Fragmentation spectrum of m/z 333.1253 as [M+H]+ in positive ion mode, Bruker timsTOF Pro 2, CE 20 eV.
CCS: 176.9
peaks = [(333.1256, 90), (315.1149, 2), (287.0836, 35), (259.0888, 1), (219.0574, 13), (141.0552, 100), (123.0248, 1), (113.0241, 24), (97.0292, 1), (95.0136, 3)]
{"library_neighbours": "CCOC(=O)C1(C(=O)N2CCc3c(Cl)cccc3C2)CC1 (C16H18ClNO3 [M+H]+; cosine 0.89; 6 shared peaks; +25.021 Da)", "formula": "C17H17FN2O4", "fragments": "287.0836 C15H12FN2O3+, 219.0574 C11H8FN2O2+", "groups": "ester, amide, benzene ring, aryl fluoride", "smiles": "c1(NC(=O)C2(C(=O)OCC)CC2)noc(-c2ccccc2F)c1C"}
